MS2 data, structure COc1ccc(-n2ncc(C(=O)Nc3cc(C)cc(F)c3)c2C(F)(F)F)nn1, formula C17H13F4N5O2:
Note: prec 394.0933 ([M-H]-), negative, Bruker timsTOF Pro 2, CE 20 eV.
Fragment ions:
Dominant	216.0391; 243.0504
Intermediate	173.0096; 173.0467; 226.0221; 239.0173; 269.0284
Minor	158.0216; 394.0916
Ion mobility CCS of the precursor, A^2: 197.9
